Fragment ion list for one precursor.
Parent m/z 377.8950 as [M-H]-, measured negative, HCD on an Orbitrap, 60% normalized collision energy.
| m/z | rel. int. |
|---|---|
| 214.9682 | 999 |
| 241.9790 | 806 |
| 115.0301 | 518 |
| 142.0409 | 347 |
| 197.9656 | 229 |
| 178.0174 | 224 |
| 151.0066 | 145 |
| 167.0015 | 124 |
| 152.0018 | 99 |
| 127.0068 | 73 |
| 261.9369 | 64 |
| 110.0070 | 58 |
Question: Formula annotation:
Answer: C8H8Cl3N3O4S2
Question: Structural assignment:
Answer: NS(=O)(=O)c1cc2c(cc1Cl)NC(C(Cl)Cl)NS2(=O)=O
